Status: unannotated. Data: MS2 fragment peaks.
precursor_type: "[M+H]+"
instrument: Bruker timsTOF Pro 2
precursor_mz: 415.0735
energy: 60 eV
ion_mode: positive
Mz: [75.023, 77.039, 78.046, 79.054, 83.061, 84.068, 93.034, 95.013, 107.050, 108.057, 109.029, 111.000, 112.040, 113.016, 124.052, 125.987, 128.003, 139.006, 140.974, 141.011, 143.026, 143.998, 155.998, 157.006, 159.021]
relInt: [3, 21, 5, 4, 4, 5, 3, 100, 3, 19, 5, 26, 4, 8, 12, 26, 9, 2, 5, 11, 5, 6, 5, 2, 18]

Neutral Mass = 414.0652
Precursor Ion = C17H20ClN2O6S+
Fragments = 111.000 C6H4Cl+, 95.013 C5H3O2+, 77.039 C6H5+
Formula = C17H19ClN2O6S
Groups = amide; methoxy; sulfonamide; benzene ring; piperazine; furan; aryl chloride
Smiles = COc1cc(S(=O)(=O)N2CCN(C(=O)c3ccco3)CC2)c(OC)cc1Cl
